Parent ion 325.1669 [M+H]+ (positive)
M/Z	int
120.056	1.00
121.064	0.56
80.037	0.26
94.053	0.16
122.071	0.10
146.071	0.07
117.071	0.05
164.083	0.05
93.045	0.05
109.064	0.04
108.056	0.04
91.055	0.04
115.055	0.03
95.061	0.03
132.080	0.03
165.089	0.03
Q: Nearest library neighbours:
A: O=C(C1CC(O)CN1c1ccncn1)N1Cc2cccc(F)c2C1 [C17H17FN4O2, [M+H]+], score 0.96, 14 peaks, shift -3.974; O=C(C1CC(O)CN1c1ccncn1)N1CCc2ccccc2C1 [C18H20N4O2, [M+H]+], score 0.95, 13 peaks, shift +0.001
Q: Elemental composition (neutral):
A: C18H20N4O2
Q: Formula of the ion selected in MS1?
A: C18H21N4O2+
Q: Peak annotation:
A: 146.071 C8H8N3+, 122.071 C6H8N3+, 120.056 C6H6N3+, 94.053 C5H6N2+, 80.037 C4H4N2+
Q: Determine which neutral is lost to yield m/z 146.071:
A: C10H13NO2
Q: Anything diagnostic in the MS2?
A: 91.055 = benzyl/tropylium
Q: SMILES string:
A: CC1c2ccccc2CN1C(=O)C1CC(O)CN1c1ccncn1
Q: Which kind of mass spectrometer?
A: Bruker timsTOF Pro 2
Q: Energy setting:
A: 60 eV
Q: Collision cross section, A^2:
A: 180.2
